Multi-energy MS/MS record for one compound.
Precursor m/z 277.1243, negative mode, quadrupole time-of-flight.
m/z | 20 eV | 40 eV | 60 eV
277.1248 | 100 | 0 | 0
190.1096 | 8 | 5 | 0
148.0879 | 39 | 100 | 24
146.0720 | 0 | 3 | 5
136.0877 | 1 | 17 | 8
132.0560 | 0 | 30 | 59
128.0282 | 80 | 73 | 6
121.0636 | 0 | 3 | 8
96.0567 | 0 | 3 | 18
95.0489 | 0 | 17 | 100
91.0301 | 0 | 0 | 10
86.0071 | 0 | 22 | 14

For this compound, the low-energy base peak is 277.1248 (C12H17N6S-) and the high-energy base peak is 95.0489 (C4H5N3-).
1. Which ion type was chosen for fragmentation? [M-H]-
2. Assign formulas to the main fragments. 148.0879 C8H10N3-; 136.0877 C7H10N3-; 132.0560 C7H6N3-; 128.0282 C4H6N3S-; 96.0567 C4H6N3-; 95.0489 C4H5N3-
3. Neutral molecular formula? C12H18N6S
4. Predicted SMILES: CCc1nsc(N2CCCCC2c2n[nH]c(C)n2)n1
